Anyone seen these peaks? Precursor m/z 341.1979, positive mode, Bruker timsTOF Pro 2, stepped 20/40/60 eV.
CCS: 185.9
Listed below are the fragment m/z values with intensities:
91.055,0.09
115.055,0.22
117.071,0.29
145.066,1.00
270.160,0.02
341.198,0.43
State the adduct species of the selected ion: [M+H]+. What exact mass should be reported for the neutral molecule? 340.1899. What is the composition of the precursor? C19H25N4O2+. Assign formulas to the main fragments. 145.066 C10H9O+, 117.071 C9H9+, 115.055 C9H7+. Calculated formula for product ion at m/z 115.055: C9H7+. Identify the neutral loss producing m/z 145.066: C9H16N4O. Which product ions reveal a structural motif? 91.055 = benzyl/tropylium. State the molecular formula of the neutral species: C19H24N4O2. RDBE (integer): 10. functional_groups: amide, benzene ring, morpholine. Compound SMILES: CC(C)c1n[nH]c(C2CN(C(=O)c3ccc4c(c3)CCC4)CCO2)n1.
